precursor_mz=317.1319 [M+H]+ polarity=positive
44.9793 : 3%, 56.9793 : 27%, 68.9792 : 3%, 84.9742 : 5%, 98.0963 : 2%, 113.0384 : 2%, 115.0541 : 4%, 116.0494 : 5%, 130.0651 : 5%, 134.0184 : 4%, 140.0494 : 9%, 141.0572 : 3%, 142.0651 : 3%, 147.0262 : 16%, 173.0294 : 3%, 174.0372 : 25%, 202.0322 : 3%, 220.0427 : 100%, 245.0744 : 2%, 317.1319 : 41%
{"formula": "C17H20N2O2S", "fragments": "202.0322 C11H8NOS+, 174.0372 C10H8NS+, 173.0294 C10H7NS+", "smiles": "Cc1ccccc1-c1nc(C(=O)N2CCOCC(C)C2)cs1", "instrument": "Orbitrap ID-X, MSn scans merged into one pseudo-MS2", "collision_energy": "merged NCE 20/30/40/45/60"}
